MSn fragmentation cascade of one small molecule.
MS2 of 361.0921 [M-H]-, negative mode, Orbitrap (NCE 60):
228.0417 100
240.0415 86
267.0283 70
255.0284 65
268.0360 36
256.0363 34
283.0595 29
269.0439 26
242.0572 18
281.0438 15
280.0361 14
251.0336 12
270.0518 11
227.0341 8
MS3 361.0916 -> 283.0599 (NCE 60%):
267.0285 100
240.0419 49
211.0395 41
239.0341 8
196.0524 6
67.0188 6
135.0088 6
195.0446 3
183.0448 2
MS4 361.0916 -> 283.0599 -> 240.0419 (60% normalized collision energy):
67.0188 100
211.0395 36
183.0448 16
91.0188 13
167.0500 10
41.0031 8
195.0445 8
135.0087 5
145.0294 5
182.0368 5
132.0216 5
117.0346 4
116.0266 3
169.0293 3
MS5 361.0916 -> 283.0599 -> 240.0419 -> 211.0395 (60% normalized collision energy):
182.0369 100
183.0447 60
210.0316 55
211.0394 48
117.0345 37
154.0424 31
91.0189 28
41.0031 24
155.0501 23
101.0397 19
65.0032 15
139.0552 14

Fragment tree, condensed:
C18H17O8- -(C2H6O3)-> C16H11O5- -(C2H3O)-> C14H8O4- -(CHO)-> C13H7O3-
Q: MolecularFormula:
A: C18H18O8
Q: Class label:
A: Benzopyrans / 1-benzopyrans
Q: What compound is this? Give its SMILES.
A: COc1cc(O)c(C(CO)C(O)CO)c2oc3cccc(O)c3c(=O)c12
Q: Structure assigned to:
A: Secosterigmatocystin
